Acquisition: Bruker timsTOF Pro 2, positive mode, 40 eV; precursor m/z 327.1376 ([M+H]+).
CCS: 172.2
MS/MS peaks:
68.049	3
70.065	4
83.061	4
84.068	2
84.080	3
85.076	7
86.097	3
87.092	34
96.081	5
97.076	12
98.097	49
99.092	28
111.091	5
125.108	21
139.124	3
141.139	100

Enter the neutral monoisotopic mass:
326.1300
Ion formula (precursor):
C15H23N2O4S+
Which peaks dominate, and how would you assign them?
141.139 C8H17N2+, 98.097 C6H12N+, 87.092 C4H11N2+
Formula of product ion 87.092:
C4H11N2+
Determine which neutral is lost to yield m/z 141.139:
C7H6O4S
Anyone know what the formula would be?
C15H22N2O4S
How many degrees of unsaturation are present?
6
Which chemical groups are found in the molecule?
phenol; methoxy; tertiary amine; sulfonamide; benzene ring; piperazine
Report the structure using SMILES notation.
COc1cccc(O)c1S(=O)(=O)N1CCN(CC2CC2)CC1
Library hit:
2-{[4-(cyclopropylmethyl)piperazin-1-yl]sulfonyl}-3-methoxyphenol
